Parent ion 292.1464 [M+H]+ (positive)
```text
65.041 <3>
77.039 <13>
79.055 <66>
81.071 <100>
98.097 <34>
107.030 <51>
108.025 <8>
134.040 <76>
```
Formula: C15H18FN3O2
Precursor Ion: C15H19FN3O2+
Fragments: 134.040 C8H5FN+, 107.030 C7H4F+, 98.097 C6H12N+, 81.071 C6H9+, 79.055 C6H7+, 77.039 C6H5+
Diagnostic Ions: 77.039 = phenyl
Groups: alcohol; nitrile; urea; benzene ring; aryl fluoride
Smiles: N#Cc1ccc(F)c(CNC(=O)NC2CCCCC2O)c1
Instrument: Bruker timsTOF Pro 2
Collision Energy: 60 eV
Ccs: 171.8
